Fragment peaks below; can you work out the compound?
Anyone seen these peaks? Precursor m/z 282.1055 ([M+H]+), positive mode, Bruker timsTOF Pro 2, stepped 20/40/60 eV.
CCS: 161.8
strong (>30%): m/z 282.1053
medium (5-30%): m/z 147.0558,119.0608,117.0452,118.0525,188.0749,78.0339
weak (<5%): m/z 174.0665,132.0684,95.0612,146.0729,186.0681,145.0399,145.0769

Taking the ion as [M+H]+, the neutral mass is 282.1055 - 1.0073 = 281.0982 Da.
There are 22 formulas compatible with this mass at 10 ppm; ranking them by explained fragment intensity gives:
C14H17FNO2P +0.5 ppm, 100%
C13H13F2N3O2 +2.3 ppm, 100%
C16H12FN3O +6.3 ppm, 100%
Same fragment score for C13H13F2N3O2 and C16H12FN3O; reported formula C13H13F2N3O2 (error +2.3 ppm, RDBE 8).
Working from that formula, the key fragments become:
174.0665 C9H8N3O+, loss of C4H6F2O
147.0558 C8H7N2O+, loss of C5H7F2NO
119.0608 C7H7N2+, loss of C6H7F2NO2
118.0525 C7H6N2+, loss of C6H8F2NO2
117.0452 C7H5N2+, loss of C6H9F2NO2
78.0339 C5H4N+, loss of C8H10F2N2O2
Which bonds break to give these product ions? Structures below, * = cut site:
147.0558 *C(=O)c1ccc2nccn2c1
119.0608 *c1ccc2nccn2c1
118.0525 *c1ccc2nccn2c1
117.0452 *c1ccc2nccn2c1
Candidate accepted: O=C(c1ccc2nccn2c1)N1CCOC(C(F)F)C1, C13H13F2N3O2.
